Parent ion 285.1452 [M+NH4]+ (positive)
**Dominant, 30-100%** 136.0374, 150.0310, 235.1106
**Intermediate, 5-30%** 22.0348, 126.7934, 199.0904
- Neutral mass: 267.1107
- Which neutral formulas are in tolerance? C13H17NO5 (+2.6 ppm), C11H14FN5O2 (-6.7 ppm), C13H18ClN3O (-9.2 ppm); 15 CHNOPSFCl formulas within 10 ppm
- MolecularFormula: C13H17NO5
- Formula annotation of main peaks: 136.0374 C7H6NO2+
- Which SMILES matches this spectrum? COCC(=O)Nc1cc(C(=O)O)ccc1OC(C)C
- MS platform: Bruker timsTOF Pro 2
- Which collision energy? stepped 20/40 eV
- CCS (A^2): 245.6
